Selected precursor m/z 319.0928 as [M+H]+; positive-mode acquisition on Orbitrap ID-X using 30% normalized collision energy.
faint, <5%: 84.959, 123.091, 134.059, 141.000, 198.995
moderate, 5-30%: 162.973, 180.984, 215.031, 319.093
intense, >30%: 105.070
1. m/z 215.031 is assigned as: C8H11N2OS2+
2. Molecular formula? C16H18N2OS2
3. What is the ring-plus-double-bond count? 9
4. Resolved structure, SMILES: C(Cc1ccccc1)n1c(SC)nc2c(c1=O)SC(C)C2
